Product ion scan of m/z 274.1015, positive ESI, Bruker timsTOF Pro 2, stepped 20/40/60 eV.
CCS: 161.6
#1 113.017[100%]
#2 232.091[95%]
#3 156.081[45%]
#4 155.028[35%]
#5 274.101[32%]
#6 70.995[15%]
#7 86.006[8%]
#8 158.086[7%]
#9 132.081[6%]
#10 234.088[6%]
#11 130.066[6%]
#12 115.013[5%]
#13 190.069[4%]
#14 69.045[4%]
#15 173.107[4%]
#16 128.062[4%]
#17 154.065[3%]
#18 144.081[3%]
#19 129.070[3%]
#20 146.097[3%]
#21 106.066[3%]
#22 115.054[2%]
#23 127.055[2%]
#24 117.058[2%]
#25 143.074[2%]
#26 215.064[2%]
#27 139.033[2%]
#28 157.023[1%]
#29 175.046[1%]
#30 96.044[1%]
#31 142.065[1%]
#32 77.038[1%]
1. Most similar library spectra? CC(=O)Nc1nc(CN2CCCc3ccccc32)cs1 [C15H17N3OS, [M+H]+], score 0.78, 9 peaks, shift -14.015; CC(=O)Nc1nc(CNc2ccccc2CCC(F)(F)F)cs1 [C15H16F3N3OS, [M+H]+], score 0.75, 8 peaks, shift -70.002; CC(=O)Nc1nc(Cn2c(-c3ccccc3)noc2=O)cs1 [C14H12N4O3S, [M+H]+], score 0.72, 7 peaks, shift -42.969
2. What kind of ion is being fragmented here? [M+H-CH3OH]+
3. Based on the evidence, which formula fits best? C15H19N3O2S
4. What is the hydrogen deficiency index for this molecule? 8
5. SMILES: COC(C)c1cccc(NCc2csc(NC(C)=O)n2)c1
